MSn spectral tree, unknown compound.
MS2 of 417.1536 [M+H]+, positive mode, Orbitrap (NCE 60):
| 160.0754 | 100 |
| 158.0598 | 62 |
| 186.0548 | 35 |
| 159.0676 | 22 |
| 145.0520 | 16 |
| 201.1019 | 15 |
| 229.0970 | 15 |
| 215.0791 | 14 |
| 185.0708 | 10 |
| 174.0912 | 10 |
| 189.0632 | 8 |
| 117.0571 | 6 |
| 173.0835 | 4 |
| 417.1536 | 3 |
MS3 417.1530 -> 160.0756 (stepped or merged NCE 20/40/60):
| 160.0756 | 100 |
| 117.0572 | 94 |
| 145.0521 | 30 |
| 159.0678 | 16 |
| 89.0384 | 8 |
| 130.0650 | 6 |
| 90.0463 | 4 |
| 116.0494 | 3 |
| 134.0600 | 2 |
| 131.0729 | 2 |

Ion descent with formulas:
C21H20F3N4O2+ -(C11H10F3N3O)-> C10H10NO+
{"formula": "C21H19F3N4O2", "smiles": "COc1ccc2nccc(C(=O)N3CCN(c4ccc(C(F)(F)F)cn4)CC3)c2c1"}
